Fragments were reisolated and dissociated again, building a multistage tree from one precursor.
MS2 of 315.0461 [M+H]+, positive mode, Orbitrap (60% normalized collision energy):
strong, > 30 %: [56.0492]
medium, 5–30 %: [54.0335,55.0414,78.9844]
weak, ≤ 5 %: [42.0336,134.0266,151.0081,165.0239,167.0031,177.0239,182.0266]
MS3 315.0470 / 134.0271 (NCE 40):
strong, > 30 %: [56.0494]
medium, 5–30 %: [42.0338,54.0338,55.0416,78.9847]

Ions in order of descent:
C12H15N2O4S2+, minus C8H7NO2S gives C4H8NO2S+
- Formula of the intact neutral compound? C12H14N2O4S2
- Connectivity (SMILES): O(C)c1cccc2sc(OC3CN(S(C)(=O)=O)C3)nc12
